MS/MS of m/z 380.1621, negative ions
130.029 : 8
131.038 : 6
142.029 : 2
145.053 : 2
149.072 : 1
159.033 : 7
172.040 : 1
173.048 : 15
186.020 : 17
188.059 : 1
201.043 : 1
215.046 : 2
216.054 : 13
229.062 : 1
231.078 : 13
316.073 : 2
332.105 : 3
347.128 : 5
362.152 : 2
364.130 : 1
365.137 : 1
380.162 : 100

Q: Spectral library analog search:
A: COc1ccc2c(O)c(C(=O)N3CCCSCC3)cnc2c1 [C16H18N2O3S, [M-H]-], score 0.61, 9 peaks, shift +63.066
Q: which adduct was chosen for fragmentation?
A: [M-H]-
Q: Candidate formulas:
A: C21H23N3O4 (+1.4 ppm), C17H27F3NO3P (+3.4 ppm), C19H22F3N3O2 (+7.8 ppm); 79 CHNOPSFCl formulas within 10 ppm
Q: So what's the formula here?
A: C21H23N3O4
Q: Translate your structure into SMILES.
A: COc1ccc2c(O)c(C(=O)N(C)Cc3ncc(C)c(OC)c3C)cnc2c1
Q: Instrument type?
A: Bruker timsTOF Pro 2
Q: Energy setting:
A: 20/40/60 eV combined
Q: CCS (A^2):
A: 194.9
